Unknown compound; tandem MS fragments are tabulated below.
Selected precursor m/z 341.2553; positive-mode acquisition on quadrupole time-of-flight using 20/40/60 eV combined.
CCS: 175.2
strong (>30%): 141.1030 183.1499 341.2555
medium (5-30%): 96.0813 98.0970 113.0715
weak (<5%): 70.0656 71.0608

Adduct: [M+H]+
Formula: C17H32N4O3
Name: ethyl 4-({[1-(propan-2-yl)piperidin-3-yl]methyl}carbamoyl)piperazine-1-carboxylate
Smiles: CCOC(=O)N1CCN(C(=O)NCC2CCCN(C(C)C)C2)CC1
